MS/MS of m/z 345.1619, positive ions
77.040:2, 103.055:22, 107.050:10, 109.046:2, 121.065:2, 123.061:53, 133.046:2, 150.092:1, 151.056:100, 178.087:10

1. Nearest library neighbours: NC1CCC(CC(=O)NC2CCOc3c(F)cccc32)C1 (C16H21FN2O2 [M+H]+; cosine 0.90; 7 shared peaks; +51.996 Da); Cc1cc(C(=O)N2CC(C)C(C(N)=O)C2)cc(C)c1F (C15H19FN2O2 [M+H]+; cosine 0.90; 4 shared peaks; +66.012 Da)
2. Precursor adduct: [M+H]+
3. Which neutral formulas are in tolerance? C13H27Cl2FN4O (+0.1 ppm), C10H23F2N6O3P (+2.6 ppm), C19H21FN2O3 (+2.9 ppm), C19H24N2O2S (-3.6 ppm), C13H30Cl2N4S (-6.4 ppm); 62 CHNOPSFCl formulas within 10 ppm
4. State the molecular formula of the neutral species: C19H21FN2O3
5. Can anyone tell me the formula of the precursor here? C19H22FN2O3+
6. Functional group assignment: amide; secondary amine; benzene ring; aryl fluoride
7. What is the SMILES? CNC(=O)COc1ccccc1CNC1CCOc2ccc(F)cc21
8. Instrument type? Bruker timsTOF Pro 2
9. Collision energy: 40 eV
10. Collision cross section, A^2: 177.5
